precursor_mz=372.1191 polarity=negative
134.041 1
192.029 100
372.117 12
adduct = [M-H]-
neutral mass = 373.1260
formula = C19H20FN3O2S
groups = amide; benzene ring; pyrrolidine; thiazole; aryl fluoride
smiles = O=C(NC1CC1)C1CCCN1C(=O)c1cnc(Cc2ccccc2F)s1
instrument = Bruker timsTOF Pro 2
collision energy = 20 eV
ccs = 194.3
